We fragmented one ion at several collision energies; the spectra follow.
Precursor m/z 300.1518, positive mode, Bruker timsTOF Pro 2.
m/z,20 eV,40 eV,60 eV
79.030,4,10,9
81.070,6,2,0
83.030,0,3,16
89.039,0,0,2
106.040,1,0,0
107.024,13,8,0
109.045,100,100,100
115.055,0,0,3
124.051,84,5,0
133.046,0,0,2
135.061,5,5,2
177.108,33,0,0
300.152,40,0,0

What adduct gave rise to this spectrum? [M+H]+. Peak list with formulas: 177.108 C12H14F+; 124.051 C5H6N3O+; 109.045 C7H6F+; 107.024 C5H3N2O+. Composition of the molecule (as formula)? C17H18FN3O. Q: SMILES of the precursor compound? O=C(NCC1(c2ccc(F)cc2)CCCC1)c1cnccn1.
